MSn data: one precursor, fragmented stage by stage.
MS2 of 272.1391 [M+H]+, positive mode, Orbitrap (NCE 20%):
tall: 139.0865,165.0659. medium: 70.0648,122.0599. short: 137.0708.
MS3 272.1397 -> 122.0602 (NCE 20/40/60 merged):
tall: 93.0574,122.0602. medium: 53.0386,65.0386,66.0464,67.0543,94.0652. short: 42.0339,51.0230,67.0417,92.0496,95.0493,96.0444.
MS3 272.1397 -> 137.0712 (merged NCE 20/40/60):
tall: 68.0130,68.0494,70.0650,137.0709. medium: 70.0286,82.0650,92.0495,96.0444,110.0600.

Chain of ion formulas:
C15H18N3O2+ -(C8H10N2O)-> C7H8NO+
C15H18N3O2+ -(C8H9NO)-> C7H9N2O+
1. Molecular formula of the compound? C15H17N3O2
2. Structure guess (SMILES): Cc1ccc(NC(=O)N2CCCC2c2ccon2)cc1
